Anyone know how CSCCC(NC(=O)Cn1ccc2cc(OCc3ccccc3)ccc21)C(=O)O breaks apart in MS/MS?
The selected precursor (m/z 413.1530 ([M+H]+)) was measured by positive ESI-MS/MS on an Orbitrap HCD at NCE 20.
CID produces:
91.0541:25 C7H7+
236.1070:100 C16H14NO+
275.1026:10 C14H15N2O4+
319.1443:20 C20H19N2O2+
365.1494:5 C21H21N2O4+
367.1476:4 C21H23N2O2S+
413.1533:14 C22H25N2O4S+
